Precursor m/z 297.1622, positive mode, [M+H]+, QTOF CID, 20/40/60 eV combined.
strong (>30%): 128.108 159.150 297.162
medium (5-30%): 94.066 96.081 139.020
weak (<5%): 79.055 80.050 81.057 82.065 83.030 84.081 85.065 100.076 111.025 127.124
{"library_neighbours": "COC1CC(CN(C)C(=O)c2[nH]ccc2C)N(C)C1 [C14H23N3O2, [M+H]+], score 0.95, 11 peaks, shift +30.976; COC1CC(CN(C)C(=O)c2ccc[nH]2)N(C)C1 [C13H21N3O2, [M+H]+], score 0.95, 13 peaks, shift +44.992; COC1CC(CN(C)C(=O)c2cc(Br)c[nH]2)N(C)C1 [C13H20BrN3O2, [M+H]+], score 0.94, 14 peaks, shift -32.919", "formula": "C15H21FN2O3", "fragments": "159.150 C8H19N2O+; 139.020 C7H4FO2+; 128.108 C7H14NO+", "groups": "amide, phenol, methoxy, tertiary amine, benzene ring, pyrrolidine, aryl fluoride", "smiles": "COC1CC(CN(C)C(=O)c2ccc(F)cc2O)N(C)C1"}
